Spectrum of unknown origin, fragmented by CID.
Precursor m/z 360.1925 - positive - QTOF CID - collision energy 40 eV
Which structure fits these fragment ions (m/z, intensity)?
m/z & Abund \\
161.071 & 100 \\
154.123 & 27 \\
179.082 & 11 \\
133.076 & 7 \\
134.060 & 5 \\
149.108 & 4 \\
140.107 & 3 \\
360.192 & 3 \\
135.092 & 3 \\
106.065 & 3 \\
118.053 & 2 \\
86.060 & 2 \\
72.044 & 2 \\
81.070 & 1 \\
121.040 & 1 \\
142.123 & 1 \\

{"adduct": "[M+H]+", "neutral_mass": "359.1845", "fragments": "179.082 C9H11N2O2+, 161.071 C9H9N2O+, 154.123 C9H16NO+", "formula": "C19H25N3O4", "groups": "ester, amide, pyridine, morpholine", "smiles": "O=C(OCC(=O)N1CCOC2CCCCC21)c1ccc(NC2CC2)nc1", "name": "2-(octahydro-2H-1,4-benzoxazin-4-yl)-2-oxoethyl 6-(cyclopropylamino)pyridine-3-carboxylate"}
